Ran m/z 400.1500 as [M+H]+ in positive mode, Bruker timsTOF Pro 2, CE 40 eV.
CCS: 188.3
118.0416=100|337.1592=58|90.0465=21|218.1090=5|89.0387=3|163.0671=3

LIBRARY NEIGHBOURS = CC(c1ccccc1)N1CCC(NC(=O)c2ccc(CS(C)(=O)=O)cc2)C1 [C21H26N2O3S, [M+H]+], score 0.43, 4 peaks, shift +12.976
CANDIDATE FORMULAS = C14H22FN9S2 (+0.9 ppm), C13H26F5N3OS2 (-2.6 ppm), C21H22FN3O2S (+2.6 ppm), C12H21F3N7O3P (+7.9 ppm), C15H21N5O8 (+9.3 ppm); 130 CHNOPSFCl formulas within 10 ppm
FORMULA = C21H22FN3O2S
FRAGMENTS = 337.1592 C20H20FN3O+, 218.1090 C12H13FN3+, 89.0387 C7H5+
RDBE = 12
GROUPS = amide; benzene ring; piperidine; imidazole; aryl fluoride
SMILES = CS(=O)Cc1cccc(C(=O)N2CCC(c3nc4c(F)cccc4[nH]3)CC2)c1
